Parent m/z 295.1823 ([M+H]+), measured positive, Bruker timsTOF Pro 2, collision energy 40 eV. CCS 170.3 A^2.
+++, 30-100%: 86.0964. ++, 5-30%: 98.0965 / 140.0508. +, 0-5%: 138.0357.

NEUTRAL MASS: 294.1744
CANDIDATE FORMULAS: C9H23FN8S (-0.1 ppm), C18H27ClO (-0.1 ppm), C16H23FN2O2 (+2.3 ppm), C16H26N2OS (-5.3 ppm); 13 CHNOPSFCl formulas within 10 ppm
FORMULA: C16H23FN2O2
FRAGMENTS: 140.0508 C7H7FNO+, 98.0965 C6H12N+, 86.0964 C5H12N+
SMILES: CC(C)N(C)CC(=O)Nc1ccc(F)cc1OCC1CC1
